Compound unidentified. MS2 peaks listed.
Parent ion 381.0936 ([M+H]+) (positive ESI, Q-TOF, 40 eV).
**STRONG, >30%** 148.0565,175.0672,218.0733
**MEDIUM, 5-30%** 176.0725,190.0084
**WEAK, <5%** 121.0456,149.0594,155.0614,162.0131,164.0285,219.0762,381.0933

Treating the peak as [M+H]+ leaves a neutral of 381.0936 - 1.0073 = 380.0863 Da.
Against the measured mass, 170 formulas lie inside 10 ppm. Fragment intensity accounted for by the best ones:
C14H16ClF3N4O3 +0.1 ppm, 100%
C11H13N10O4P +1.2 ppm, 100%
C12H12F4N6O4 +1.9 ppm, 100%
C18H13FN6OS +2.0 ppm, 98%
Explained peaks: C18H13FN6OS ties C11H13N10O4P. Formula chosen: C18H13FN6OS (+2.0 ppm, RDBE 15).
Formulas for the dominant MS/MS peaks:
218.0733 C11H9FN3O+, loss of C7H5N3S
190.0084 C8H4N3OS+, loss of C10H10FN3
175.0672 C10H8FN2+, loss of C8H6N4OS
Cleavage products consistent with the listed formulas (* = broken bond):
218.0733 *C(=O)NCc1ccc(-n2ccnc2)c(F)c1
190.0084 *C(=O)c1csc(-c2cnccn2)n1
175.0672 *Cc1ccc(-n2ccnc2)c(F)c1
Final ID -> O=C(NCc1ccc(-n2ccnc2)c(F)c1)c1csc(-c2cnccn2)n1 | C18H13FN6OS
